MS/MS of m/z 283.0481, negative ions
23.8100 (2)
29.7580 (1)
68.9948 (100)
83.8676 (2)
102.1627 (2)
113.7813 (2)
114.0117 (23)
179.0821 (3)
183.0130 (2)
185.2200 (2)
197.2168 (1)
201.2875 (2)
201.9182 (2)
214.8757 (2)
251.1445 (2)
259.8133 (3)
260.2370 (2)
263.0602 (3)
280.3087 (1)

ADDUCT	[M-H]-
CANDIDATE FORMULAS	C9H13FO9 (+3.6 ppm), C5H12F4N4O3S (-4.4 ppm), C10H12ClF3N2O2 (+5.1 ppm), C8H14F2N4OS2 (-8.2 ppm); 46 CHNOPSFCl formulas within 10 ppm
FORMULA	C10H12ClF3N2O2
FRAGMENTS	114.0117 C5H5ClN-, 68.9948 CF3-
SMILES	n1(C)cc(Cl)cc1C(=O)NCC(C)(O)C(F)(F)F
INSTRUMENT	Bruker timsTOF Pro 2
COLLISION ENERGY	60 eV
CCS	176.7
